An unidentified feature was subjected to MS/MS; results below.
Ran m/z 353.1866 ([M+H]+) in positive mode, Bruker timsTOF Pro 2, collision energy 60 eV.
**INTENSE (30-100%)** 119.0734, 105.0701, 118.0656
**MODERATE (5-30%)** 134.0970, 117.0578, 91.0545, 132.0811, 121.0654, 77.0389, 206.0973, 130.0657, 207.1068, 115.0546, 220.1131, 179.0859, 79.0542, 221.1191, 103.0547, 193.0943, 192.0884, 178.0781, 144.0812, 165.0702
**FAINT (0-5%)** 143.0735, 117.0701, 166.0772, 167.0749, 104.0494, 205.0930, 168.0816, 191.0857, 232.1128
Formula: C21H24N2O3
Smiles: c1cccc(N2CC(C(=O)NCc3cccc(CO)c3)CC2=O)c1CC
